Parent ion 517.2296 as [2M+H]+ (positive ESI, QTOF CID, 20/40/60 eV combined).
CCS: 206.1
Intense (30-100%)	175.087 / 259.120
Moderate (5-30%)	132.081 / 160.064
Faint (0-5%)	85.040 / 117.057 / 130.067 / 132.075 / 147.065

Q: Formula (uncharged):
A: C13H14N4O2
Q: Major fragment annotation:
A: 259.120 C13H15N4O2+, 175.087 C10H11N2O+, 132.081 C9H10N+
Q: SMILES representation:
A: o1nc(C)nc1CNc1cccc2c1CCNC2=O
